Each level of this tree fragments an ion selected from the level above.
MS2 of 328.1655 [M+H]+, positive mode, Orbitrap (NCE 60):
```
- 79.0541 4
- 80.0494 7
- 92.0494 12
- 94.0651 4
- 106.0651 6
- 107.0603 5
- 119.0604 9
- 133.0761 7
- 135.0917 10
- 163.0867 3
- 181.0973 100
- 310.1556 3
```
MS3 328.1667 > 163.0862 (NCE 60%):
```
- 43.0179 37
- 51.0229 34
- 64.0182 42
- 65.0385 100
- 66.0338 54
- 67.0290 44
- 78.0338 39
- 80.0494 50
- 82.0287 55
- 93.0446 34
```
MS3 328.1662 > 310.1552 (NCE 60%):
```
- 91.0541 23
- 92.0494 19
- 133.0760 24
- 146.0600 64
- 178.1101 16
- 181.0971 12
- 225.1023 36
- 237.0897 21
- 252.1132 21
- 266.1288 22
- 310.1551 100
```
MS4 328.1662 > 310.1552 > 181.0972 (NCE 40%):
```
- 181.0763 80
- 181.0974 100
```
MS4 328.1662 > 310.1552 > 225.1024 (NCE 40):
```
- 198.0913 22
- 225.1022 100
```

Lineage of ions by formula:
C18H22N3O3+ -(C9H11NO2)-> C9H11N2O+
C18H22N3O3+ -(H2O)-> C18H20N3O2+ -(C4H7NO)-> C14H13N2O+
Composition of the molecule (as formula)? C18H21N3O3. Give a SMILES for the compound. COc1ccc(C)cc1NC(=O)c1cc(N2CCOCC2)ccn1.
